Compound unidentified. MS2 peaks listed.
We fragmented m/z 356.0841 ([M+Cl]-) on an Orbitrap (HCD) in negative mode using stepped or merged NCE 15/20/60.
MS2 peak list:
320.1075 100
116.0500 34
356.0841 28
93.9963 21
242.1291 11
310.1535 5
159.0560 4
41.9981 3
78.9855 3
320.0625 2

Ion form [M+Cl]-; neutral M computed as 356.0841 - 34.9694 = 321.1147.
Q: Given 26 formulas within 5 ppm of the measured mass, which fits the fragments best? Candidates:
C15H19N3O3S 0.0 ppm, 98%
C13H13F2N7O -0.8 ppm, 78%
C11H23F3NO2PS +2.4 ppm, 79%
C9H20N7O2PS +3.2 ppm, 95%
Formula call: C15H19N3O3S | 0.0 ppm | RDBE 8
Top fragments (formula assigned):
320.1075 C15H18N3O3S-, loss of hydrogen chloride (ClH)
242.1291 C14H16N3O-, loss of CH3ClO2S
159.0560 C9H7N2O-, loss of C6H12ClNO2S
116.0500 C8H6N-, loss of C7H13ClN2O3S
93.9963 CH4NO2S-, loss of C14H15ClN2O
41.9981 CNO-, loss of C14H19ClN2O2S; cyanate
Assigned: N-(1-methanesulfonylpiperidin-3-yl)-1H-indole-2-carboxamide / C15H19N3O3S / CS(=O)(=O)N1CCCC(NC(=O)c2cc3ccccc3[nH]2)C1
